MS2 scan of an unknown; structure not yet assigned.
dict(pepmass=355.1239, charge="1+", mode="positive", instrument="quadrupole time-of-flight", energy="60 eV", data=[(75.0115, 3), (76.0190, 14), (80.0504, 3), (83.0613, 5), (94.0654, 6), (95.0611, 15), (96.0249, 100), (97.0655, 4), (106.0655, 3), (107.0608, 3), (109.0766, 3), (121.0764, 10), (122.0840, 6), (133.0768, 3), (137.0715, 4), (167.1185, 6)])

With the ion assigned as [M+H]+, the free molecule has mass 355.1239 - 1.0073 = 354.1166.
Accurate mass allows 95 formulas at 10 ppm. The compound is C15H19FN4O3S (+1.2 ppm, 8 rings plus double bonds).
Working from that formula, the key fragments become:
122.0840 C7H10N2+, loss of C8H10FN2O3S
121.0764 C7H9N2+, loss of C8H11FN2O3S
97.0655 C6H9O+, loss of C9H11FN4O2S
96.0249 C5H3FN+, loss of C10H17N3O3S
94.0654 C6H8N+, loss of C9H12FN3O3S
83.0613 C4H7N2+, loss of C11H13FN2O3S
Cleavage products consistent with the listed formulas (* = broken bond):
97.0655 *CC1CCCOC1*
96.0249 *c1cncc(F)c1
83.0613 *c1ccnn1C
The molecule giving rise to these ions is C1COC(c2ccnn2C)C(CNS(=O)(=O)c2cncc(F)c2)C1 (C15H19FN4O3S).
